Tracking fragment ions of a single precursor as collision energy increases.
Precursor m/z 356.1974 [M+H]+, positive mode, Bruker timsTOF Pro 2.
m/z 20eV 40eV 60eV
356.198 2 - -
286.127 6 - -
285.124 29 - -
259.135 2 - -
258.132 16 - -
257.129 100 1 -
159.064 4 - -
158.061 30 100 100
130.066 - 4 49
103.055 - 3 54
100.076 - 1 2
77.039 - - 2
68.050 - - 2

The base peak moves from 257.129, C15H17N2O2+, at the lowest energy to 158.061, C10H8NO+, at the highest.
1. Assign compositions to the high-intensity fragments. 285.124 C16H17N2O3+, 257.129 C15H17N2O2+, 158.061 C10H8NO+, 130.066 C9H8N+
2. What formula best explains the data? C20H25N3O3
3. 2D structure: COC1CC(C(=O)N2CCCC2)N(C(=O)c2cc3ccc(C)cc3[nH]2)C1
